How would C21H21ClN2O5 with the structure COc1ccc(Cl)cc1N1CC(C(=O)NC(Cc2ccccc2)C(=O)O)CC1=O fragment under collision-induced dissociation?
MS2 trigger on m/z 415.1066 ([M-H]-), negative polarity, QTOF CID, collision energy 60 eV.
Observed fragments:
70.030 (14, C3H4NO-), 91.056 (15, C7H7-), 98.026 (100, C4H4NO2-), 103.056 (14, C8H7-), 110.026 (15, C5H4NO2-), 116.049 (3, C8H6N-), 140.999 (97), 142.007 (3, C6H5ClNO-), 147.046 (8, C9H7O2-), 159.082 (4, C11H11O-), 167.988 (8, C7H3ClNO2-), 174.091 (4, C11H12NO-)
Ion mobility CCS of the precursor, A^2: 194.5
